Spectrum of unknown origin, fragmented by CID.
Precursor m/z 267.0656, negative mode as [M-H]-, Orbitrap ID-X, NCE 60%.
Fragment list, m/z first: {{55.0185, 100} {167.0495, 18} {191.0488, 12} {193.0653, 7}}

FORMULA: C16H12O4
GROUPS: carboxylic acid; ketone; benzene ring; furan
NAME: Furobufen
SMILES: O=C(O)CCC(=O)c1ccc2oc3ccccc3c2c1
